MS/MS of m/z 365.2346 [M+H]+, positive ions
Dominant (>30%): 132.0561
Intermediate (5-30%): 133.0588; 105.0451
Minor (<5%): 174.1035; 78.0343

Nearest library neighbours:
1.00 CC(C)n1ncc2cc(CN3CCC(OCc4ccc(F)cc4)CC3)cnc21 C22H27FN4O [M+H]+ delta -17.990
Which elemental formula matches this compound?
C22H28N4O
What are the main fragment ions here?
174.1035 C10H12N3+; 132.0561 C7H6N3+
What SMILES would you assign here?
c1c(CN2CCC(OCc3ccccc3)CC2)cnc2c1cnn2C(C)C
Instrument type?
Bruker timsTOF Pro 2
Collision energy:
60 eV
CCS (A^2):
201.0
